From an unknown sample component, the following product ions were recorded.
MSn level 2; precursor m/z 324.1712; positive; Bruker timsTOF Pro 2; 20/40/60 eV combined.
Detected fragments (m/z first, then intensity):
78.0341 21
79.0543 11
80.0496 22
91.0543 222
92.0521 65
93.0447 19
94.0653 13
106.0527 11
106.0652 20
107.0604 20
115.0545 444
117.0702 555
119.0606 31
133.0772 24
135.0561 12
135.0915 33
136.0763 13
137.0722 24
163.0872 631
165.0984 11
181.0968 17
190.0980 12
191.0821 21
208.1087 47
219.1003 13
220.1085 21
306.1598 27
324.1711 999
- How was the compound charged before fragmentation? [M+H]+
- Deduce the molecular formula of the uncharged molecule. C19H21N3O2
- Annotated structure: O=C(NCC1Cc2ccccc21)c1cc(N2CCOCC2)ccn1
